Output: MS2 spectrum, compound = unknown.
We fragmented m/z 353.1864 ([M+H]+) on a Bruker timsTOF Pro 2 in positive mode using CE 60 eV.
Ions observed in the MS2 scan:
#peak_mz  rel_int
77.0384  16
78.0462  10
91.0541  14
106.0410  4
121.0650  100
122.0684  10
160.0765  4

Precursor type [M+H]+; M(neutral) = 353.1864 - 1.0073 = 352.1791 Da.
48 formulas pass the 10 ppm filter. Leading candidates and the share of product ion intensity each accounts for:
C21H24N2O3 +1.2 ppm, 100%
C18H25FN2O4 -2.0 ppm, 100%
C15H25N6O2P +4.2 ppm, 100%
Parsimony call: C21H24N2O3 (+1.2 ppm, RDBE 11) beats C18H25FN2O4, which covers the fragments equally but needs more heteroatom kinds.
Candidate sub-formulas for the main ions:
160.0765 C10H10NO+, loss of C11H15NO2
121.0650 C8H9O+, loss of C13H16N2O2; methoxybenzyl
91.0541 C7H7+, loss of C14H18N2O3; benzyl/tropylium
78.0462 C6H6+, loss of C15H19N2O3
77.0384 C6H5+, loss of C15H20N2O3; phenyl
Pretty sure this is N1(c2cccc(C(=O)N(CC)Cc3ccc(OC)cc3)c2)CCCC1=O - formula checks out as C21H24N2O3.
